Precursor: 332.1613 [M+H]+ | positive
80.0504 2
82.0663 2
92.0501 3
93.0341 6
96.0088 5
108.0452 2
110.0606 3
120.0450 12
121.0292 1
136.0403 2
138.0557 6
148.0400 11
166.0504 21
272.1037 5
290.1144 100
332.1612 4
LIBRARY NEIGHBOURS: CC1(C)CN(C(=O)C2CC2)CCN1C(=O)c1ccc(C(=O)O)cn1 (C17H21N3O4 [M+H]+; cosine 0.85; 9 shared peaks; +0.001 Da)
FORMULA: C17H21N3O4
FRAGMENTS: 290.1144 C14H16N3O4+; 272.1037 C14H14N3O3+; 166.0504 C8H8NO3+; 148.0400 C8H6NO2+; 138.0557 C7H8NO2+; 120.0450 C7H6NO+; 96.0088 C4H2NO2+; 93.0341 C6H5O+
SMILES: CC(C)Oc1cc(CNC(=O)c2ncoc2C2CCCO2)ccn1
INSTRUMENT: Bruker timsTOF Pro 2
COLLISION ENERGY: stepped 20/40/60 eV
CCS: 180.7
